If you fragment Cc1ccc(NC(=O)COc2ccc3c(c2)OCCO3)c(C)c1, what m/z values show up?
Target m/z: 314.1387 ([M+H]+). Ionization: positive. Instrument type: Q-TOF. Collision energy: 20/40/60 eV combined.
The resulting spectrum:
tall, over 30%: 120.081 [C8H10N+], 134.097 [C9H12N+], 152.047, 165.055 [C9H9O3+]
medium, 5 to 30%: 96.021 [C5H4O2+], 122.097 [C8H12N+], 137.060 [C8H9O2+], 314.139 [C18H20NO4+]
